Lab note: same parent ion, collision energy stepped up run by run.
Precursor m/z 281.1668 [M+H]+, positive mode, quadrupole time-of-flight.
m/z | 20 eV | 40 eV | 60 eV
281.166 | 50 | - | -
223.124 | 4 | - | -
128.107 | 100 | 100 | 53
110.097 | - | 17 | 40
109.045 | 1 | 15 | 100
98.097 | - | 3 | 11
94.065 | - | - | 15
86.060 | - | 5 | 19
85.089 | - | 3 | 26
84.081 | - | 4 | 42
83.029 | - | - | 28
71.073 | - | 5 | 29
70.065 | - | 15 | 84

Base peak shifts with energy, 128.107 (C7H14NO+) first, then 109.045 (C7H6F+) at the top of the ramp.
fragments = 128.107 C7H14NO+; 110.097 C7H12N+; 109.045 C7H6F+; 98.097 C6H12N+; 94.065 C6H8N+; 86.060 C4H8NO+; 85.089 C5H11N+; 84.081 C5H10N+
formula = C15H21FN2O2
name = 2-(2,6-dimethylmorpholin-4-yl)-N-[(2-fluorophenyl)methyl]acetamide
smiles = CC1CN(CC(=O)NCc2ccccc2F)CC(C)O1
